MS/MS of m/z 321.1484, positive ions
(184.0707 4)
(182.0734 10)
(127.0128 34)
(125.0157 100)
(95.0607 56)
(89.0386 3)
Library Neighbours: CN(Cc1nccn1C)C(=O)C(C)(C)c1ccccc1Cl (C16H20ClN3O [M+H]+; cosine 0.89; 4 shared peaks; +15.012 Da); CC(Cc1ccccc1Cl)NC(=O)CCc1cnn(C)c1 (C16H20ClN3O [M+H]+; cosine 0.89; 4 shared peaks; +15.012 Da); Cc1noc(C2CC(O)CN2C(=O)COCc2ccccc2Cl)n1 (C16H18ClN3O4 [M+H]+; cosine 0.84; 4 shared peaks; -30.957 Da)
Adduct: [M+H]+
Formula: C16H21ClN4O
Groups: amide; tertiary amine; benzene ring; pyrazole; aryl chloride
Smiles: N(Cc1cnn(C)c1)C(=O)CN(CC)Cc1ccccc1Cl
Name: 2-{[(2-chlorophenyl)methyl](ethyl)amino}-N-[(1-methyl-1H-pyrazol-4-yl)methyl]acetamide
Instrument: Bruker timsTOF Pro 2
Collision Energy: 40 eV
Ccs: 174.7
